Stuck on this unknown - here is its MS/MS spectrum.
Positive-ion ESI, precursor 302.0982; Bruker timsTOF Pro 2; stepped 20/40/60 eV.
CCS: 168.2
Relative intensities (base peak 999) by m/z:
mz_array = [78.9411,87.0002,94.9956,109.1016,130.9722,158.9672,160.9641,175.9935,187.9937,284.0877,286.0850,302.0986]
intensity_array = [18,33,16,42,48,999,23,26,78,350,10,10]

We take [M+H]+, so the intact neutral weighs 302.0982 - 1.0073 = 301.0909 Da.
At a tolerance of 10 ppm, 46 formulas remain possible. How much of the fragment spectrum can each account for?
C14H20ClNO2S +2.0 ppm, 97%
C13H20NO3PS +2.6 ppm, 95%
C12H13F6NO +2.6 ppm, 30%
C12H16FN3O3S +4.3 ppm, 26%
C8H15N9S2 +5.8 ppm, 69%
Tie-break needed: C14H20ClNO2S = C13H20NO3PS on fragment coverage. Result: C14H20ClNO2S (+2.0 ppm, RDBE 5).
Identify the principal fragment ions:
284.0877 C14H19ClNOS+, loss of water (H2O)
187.9937 C7H7ClNOS+, loss of C7H14O
158.9672 C6H4ClOS+, loss of C8H17NO
130.9722 C5H4ClS+, loss of C9H17NO2
109.1016 C8H13+, loss of C6H8ClNO2S
For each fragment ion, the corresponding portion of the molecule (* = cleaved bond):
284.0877 *C1(CCC)CCN(C(=O)c2scc(C)c2Cl)CC1
158.9672 *C(=O)c1scc(C)c1Cl
130.9722 *c1scc(C)c1Cl
Everything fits Clc1c(C)csc1C(=O)N1CCC(O)(CCC)CC1, a C14H20ClNO2S molecule.
